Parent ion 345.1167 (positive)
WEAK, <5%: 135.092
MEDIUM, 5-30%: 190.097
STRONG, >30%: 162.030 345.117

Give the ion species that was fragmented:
[M+H]+
Formula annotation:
C14H15F3N4O3
Q: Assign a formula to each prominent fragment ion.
162.030 C7H4N3O2+
Loss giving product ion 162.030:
C7H12F3NO
Substructures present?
amide; pyridine; morpholine; imidazole; trifluoromethyl
Give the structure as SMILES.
C1C(C(F)(F)F)OC(C)(C)CN1C(=O)c1cnc2[nH]c(=O)[nH]c2c1
Instrument:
Orbitrap ID-X
Energy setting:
NCE 20%
